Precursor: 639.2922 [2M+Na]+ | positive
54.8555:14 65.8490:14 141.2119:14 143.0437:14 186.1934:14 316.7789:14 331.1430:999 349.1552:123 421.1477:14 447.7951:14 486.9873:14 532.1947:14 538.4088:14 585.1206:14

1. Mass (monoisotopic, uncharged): 308.1525
2. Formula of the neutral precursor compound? C19H20N2O2
3. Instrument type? Bruker timsTOF Pro 2
4. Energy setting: 40 eV
5. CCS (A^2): 250.8
